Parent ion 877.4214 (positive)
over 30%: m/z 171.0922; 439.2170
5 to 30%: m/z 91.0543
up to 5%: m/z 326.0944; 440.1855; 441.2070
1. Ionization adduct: [2M+H]+
2. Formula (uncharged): C24H30N4O2S
3. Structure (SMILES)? c1cn(Cc2ccccc2)c(CNc2cccc(S(=O)(=O)N(C)C3CCCCC3)c2)n1
4. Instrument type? Bruker timsTOF Pro 2
5. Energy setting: 20/40/60 eV combined
6. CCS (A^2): 286.9
